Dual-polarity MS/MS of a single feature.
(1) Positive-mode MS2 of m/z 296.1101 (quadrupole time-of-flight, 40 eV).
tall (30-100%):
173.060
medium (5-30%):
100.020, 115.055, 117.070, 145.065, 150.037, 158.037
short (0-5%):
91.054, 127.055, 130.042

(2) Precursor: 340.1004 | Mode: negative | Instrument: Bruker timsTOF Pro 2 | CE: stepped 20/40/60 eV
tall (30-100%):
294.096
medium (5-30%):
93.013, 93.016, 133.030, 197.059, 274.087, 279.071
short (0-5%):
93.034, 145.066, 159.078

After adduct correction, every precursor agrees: 295.1028 from 296.1101 as [M+H]+, 295.1022 from 340.1004 as [M+HCOO]-.
Question: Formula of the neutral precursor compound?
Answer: C15H15F2NO3
Question: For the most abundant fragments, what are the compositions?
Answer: from the [M+HCOO]- precursor, 294.096 C15H14F2NO3-; 274.087 C15H13FNO3-; 197.059 C13H9O2-; 145.066 C10H9O-; 93.016 C3H3F2O-
Question: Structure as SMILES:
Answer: CCc1oc2ccccc2c1C(=O)N1CC(O)(C(F)F)C1
